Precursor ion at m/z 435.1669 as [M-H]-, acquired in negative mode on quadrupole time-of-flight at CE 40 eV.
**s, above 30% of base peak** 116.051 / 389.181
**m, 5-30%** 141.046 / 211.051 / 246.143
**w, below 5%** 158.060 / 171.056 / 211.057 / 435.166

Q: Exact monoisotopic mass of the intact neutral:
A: 436.1745
Q: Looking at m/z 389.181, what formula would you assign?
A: C20H23F2N4O2-
Q: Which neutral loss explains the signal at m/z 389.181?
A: CH2S
Q: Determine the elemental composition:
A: C21H26F2N4O2S
Q: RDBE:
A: 10
Q: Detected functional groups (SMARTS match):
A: amide, tertiary amine, thioether, benzene ring, indole, piperidine
Q: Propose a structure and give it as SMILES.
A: CN(CC(F)F)C1CCN(C(=O)C2CSCN2C(=O)c2c[nH]c3ccccc23)CC1
